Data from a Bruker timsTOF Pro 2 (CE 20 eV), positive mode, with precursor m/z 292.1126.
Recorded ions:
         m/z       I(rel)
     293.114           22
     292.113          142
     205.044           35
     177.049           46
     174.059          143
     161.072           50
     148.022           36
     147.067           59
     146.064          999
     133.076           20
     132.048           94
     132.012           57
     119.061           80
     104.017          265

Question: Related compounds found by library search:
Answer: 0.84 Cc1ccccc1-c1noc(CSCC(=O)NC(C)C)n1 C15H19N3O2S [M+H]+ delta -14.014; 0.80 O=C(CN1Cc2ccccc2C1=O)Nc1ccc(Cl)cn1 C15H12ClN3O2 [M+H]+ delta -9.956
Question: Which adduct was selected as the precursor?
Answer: [M+H]+
Question: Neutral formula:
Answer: C14H17N3O2S
Question: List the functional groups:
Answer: amide; thioether; benzene ring
Question: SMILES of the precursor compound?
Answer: CC(C)NC(=O)CSCc1nc(-c2ccccc2)no1
